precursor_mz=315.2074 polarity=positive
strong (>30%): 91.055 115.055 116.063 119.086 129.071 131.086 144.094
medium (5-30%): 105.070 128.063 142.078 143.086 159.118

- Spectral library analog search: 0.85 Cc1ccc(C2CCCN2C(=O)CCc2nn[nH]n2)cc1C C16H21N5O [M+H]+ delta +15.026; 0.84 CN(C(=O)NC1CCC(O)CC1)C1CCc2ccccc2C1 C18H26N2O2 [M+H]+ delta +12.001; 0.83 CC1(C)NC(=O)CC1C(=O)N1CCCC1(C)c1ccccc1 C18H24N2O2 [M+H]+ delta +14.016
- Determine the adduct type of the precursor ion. [M+H]+
- Which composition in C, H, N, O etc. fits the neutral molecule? C19H26N2O2
- Can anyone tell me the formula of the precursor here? C19H27N2O2+
- Major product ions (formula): 131.086 C10H11+, 129.071 C10H9+, 119.086 C9H11+, 116.063 C9H8+, 91.055 C7H7+
- Substructure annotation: amide; benzene ring; piperidine
- Any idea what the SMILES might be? Cc1cc(C)cc(C2(C(=O)N3CCC(C(N)=O)CC3)CCC2)c1
- Which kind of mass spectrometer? Bruker timsTOF Pro 2
- Collision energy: 60 eV
- Collision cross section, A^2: 177.7
